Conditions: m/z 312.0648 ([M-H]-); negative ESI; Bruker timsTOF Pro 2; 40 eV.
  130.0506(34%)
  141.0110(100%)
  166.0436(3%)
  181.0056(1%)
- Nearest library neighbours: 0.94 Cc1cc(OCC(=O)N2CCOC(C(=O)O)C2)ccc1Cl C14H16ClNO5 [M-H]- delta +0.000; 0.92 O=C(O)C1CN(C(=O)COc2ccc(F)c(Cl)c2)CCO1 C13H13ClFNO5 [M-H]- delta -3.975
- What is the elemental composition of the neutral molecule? C14H16ClNO5
- Which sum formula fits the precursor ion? C14H15ClNO5-
- Detected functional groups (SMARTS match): carboxylic acid, amide, benzene ring, morpholine, aryl chloride
- Proposed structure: Cc1c(Cl)cccc1OCC(=O)N1CCOC(C(=O)O)C1
- Name: 4-[2-(3-chloro-2-methylphenoxy)acetyl]morpholine-2-carboxylic acid
